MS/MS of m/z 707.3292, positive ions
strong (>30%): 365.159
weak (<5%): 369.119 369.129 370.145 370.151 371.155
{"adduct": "[2M+Na]+", "formula": "C18H22N4O3", "fragments": "365.159 C18H22N4NaO3+", "instrument": "Bruker timsTOF Pro 2", "collision_energy": "20/40/60 eV combined", "ccs": "255.3"}
